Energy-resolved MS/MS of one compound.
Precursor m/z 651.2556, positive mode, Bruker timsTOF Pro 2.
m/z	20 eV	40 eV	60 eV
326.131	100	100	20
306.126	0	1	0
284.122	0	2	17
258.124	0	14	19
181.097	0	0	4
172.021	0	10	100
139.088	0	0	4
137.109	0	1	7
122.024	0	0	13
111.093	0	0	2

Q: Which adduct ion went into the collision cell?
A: [2M+H]+
Q: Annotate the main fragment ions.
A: 326.131 C15H18F2N3O3+
Q: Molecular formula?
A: C15H17F2N3O3
Q: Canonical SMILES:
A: O=C(c1ccc(OC(F)F)nc1)N1CC2CN(C(C)=O)CC2C1
Q: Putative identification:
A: 1-[(3aR,6aS)-5-[6-(difluoromethoxy)pyridine-3-carbonyl]-octahydropyrrolo[3,4-c]pyrrol-2-yl]ethan-1-one
